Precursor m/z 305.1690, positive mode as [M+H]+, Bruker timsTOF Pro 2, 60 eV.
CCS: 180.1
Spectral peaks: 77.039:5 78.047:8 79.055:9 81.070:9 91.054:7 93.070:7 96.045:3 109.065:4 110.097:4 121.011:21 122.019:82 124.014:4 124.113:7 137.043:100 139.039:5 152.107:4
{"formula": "C17H24N2OS", "smiles": "CSc1ccc(CNC(=O)CC2CC3CCC(C2)N3)cc1", "name": "2-{8-azabicyclo[3.2.1]octan-3-yl}-N-{[4-(methylsulfanyl)phenyl]methyl}acetamide"}
